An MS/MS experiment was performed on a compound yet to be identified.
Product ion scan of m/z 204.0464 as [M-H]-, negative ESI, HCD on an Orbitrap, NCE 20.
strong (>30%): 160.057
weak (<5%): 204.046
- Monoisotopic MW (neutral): 205.0539
- Can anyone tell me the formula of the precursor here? C11H7FNO2-
- Which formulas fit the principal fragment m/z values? 160.057 C10H7FN-
- Can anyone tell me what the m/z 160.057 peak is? C10H7FN-
- Neutral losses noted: CO2 (carbon dioxide) to 160.057
- State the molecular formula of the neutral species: C11H8FNO2
- What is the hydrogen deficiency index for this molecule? 8
- Contained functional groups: carboxylic acid; benzene ring; pyridine; aryl fluoride
- Top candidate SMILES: Cc1nc2cc(F)ccc2cc1C(=O)O
- What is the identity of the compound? 7-fluoro-2-methylquinoline-3-carboxylic acid
